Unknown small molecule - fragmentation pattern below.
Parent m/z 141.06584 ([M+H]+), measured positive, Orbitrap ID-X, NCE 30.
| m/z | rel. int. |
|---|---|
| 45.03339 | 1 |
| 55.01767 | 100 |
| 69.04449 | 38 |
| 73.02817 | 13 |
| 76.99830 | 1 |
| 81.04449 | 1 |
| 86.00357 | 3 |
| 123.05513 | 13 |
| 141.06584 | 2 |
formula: C6H8N2O2
smiles: O=C(O)CCn1cccn1
